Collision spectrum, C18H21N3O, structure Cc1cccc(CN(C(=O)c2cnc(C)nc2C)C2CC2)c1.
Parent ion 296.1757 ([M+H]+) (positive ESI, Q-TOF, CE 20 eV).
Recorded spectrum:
major [30-100%]	162.129 296.176
moderate [5-30%]	105.070 135.056 137.071 160.113 162.092
minor [0-5%]	96.045 108.081 120.081 239.119 268.145
CCS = 172.2
